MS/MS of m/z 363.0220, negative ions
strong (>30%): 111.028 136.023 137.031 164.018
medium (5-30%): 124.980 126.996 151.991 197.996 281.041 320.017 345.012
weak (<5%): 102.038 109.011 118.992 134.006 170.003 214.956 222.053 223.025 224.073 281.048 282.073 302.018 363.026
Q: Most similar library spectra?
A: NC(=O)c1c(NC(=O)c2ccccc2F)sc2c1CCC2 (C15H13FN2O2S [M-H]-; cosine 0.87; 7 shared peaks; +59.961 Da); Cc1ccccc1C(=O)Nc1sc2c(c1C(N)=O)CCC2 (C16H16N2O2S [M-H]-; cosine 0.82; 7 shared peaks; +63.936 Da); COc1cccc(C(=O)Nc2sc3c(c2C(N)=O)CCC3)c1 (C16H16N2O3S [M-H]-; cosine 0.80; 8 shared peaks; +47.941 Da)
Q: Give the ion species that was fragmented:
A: [M-H]-
Q: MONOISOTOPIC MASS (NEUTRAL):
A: 364.0285
Q: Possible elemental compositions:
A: C16H13ClN2O4S (+2.3 ppm), C10H5F5N8S (+4.0 ppm), C12H13ClN2O9 (-4.6 ppm), C13H11ClF2N2O6 (+5.2 ppm), C16H10ClFN2O5 (+8.4 ppm); 166 CHNOPSFCl formulas within 10 ppm
Q: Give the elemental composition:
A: C16H13ClN2O4S
Q: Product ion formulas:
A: 345.012 C16H10ClN2O3S-, 320.017 C15H11ClNO3S-, 281.041 C15H9N2O2S-, 197.996 C8H5ClNO3-, 164.018 C8H6NOS-, 137.031 C7H7NS-, 136.023 C7H6NS-, 126.996 C6H4ClO-
Q: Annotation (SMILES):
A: c1(NC(=O)c2cc(Cl)c3c(c2)OCO3)sc2c(c1C(N)=O)CCC2
Q: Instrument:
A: Bruker timsTOF Pro 2
Q: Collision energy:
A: 40 eV
Q: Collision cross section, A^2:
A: 183.7
